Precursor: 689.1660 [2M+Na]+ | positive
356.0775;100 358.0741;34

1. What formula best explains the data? C16H16ClN3O3
2. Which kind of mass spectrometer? Bruker timsTOF Pro 2
3. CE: 40 eV
4. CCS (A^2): 245.8
